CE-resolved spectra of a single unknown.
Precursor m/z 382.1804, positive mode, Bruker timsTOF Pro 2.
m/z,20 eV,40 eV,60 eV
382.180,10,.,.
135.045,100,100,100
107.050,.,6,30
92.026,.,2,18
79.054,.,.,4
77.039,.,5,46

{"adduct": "[M+H]+", "fragments": "135.045 C8H7O2+; 107.050 C7H7O+; 77.039 C6H5+", "formula": "C18H27N3O4S", "smiles": "COc1ccc(C(=O)N2CCN(S(=O)(=O)N3CCC(C)CC3)CC2)cc1"}
